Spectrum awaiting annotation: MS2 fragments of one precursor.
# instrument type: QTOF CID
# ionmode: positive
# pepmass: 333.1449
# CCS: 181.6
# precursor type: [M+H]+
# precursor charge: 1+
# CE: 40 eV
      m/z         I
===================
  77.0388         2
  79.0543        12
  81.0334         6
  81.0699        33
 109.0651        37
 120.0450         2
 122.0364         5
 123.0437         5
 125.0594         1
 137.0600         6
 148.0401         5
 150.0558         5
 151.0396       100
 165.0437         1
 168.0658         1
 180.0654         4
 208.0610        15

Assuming [M+H]+, subtracting the adduct gives 333.1449 - 1.0073 = 332.1376 Da for the neutral.
Candidate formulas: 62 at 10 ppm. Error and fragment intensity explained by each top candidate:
C10H20N8O3S -0.9 ppm, 100%
C17H20N2O5 +1.2 ppm, 100%
C11H21N6O4P +4.3 ppm, 100%
C10H17FN8O4 +5.9 ppm, 100%
Tied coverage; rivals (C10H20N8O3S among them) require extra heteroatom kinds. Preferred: C17H20N2O5, +1.2 ppm, RDBE 9.
Given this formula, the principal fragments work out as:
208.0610 C10H10NO4+, loss of C7H11NO
151.0396 C8H7O3+, loss of C9H14N2O2
109.0651 C7H9O+, loss of C10H12N2O4
81.0699 C6H9+, loss of C11H12N2O5
79.0543 C6H7+, loss of C11H14N2O5
Q: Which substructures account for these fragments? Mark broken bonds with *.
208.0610 *C(=O)c1ccc(OCC(N)=O)c(OC)c1
151.0396 *Oc1ccc(C(*)=O)cc1OC
109.0651 *C(C)Cc1ccco1
The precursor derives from 4-(carbamoylmethoxy)-N-[1-(furan-2-yl)propan-2-yl]-3-methoxybenzamide (C17H20N2O5), SMILES COc1cc(C(=O)NC(C)Cc2ccco2)ccc1OCC(N)=O.
Positional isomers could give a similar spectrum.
